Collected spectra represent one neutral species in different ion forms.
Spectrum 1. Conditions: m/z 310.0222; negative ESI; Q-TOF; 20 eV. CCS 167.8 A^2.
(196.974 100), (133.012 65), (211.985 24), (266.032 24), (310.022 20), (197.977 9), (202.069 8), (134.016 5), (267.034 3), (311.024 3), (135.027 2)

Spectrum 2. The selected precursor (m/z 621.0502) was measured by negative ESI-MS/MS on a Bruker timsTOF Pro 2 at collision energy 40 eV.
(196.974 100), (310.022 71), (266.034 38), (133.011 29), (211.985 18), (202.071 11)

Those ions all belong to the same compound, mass 311.0295 from 310.0222 as [M-H]-; 311.0287 from 621.0502 as [2M-H]-.
Q: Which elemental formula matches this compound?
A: C13H13NO4S2
Q: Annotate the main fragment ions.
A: from the [M-H]- precursor, 266.032 C12H12NO2S2-, 211.985 C8H6NO2S2-, 196.974 C8H5O2S2-, 133.012 C8H5S-
Q: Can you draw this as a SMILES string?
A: O=C(O)C1CC(NS(=O)(=O)c2csc3ccccc23)C1
